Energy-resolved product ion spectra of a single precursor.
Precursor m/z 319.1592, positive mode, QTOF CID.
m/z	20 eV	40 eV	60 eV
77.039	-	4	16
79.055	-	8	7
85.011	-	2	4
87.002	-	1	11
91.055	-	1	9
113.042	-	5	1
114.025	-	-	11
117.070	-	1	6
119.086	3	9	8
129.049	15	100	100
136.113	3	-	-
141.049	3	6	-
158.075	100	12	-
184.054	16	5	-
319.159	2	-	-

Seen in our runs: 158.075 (C6H12N3S+) tops the low-energy scan, 129.049 (C5H9N2S+) tops the high-energy scan.
1. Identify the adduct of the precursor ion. [M+H]+
2. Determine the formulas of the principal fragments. 184.054 C7H10N3OS+; 158.075 C6H12N3S+; 129.049 C5H9N2S+; 114.025 C4H6N2S+; 87.002 C2H3N2S+; 77.039 C6H5+
3. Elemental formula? C16H22N4OS
4. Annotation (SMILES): Cc1ccccc1CCNC(=O)NCc1nnc(C(C)C)s1
